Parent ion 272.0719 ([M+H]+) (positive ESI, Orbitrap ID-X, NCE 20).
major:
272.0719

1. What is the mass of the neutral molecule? 271.0645
2. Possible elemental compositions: C9H18ClNO4S (+0.4 ppm), C15H10FNO3 (+0.6 ppm), C10H13F4NOS (-2.9 ppm), C10H11ClFN5O (+3.7 ppm); 18 CHNOPSFCl formulas within 5 ppm
3. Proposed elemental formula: C15H10FNO3
